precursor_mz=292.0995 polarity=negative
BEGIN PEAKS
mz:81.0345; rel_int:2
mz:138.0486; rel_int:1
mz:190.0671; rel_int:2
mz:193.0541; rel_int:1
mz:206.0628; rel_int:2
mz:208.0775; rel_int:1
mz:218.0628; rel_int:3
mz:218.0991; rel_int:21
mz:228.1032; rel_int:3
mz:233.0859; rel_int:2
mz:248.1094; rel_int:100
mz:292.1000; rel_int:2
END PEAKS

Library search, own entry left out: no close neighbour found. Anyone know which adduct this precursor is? [M-H]-. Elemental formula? C15H16FNO4. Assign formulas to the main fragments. 248.1094 C14H15FNO2-; 228.1032 C14H14NO2-; 218.0991 C13H13FNO-; 218.0628 C12H9FNO2-. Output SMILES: COc1ccc(C(C)NCc2ccc(C(=O)O)o2)cc1F. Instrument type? Bruker timsTOF Pro 2. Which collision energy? 20 eV. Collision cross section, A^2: 168.1.
